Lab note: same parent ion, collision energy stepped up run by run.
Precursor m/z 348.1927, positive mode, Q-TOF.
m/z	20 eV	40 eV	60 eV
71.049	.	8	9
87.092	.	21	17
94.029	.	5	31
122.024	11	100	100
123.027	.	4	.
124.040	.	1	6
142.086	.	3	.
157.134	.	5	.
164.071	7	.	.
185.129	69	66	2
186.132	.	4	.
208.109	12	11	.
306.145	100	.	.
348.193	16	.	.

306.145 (C15H20N3O4+) rules the low-energy spectrum, and 122.024 (C6H4NO2+) rules the high-energy one.
{"adduct": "[M+H]+", "fragments": "306.145 C15H20N3O4+, 208.109 C10H14N3O2+, 185.129 C9H17N2O2+, 122.024 C6H4NO2+, 94.029 C5H4NO+, 87.092 C4H11N2+", "formula": "C18H25N3O4", "smiles": "CC(C)Oc1ccc(C(=O)N2CCN(C(=O)C3CCCO3)CC2)cn1", "name": "1-(oxolane-2-carbonyl)-4-[6-(propan-2-yloxy)pyridine-3-carbonyl]piperazine"}
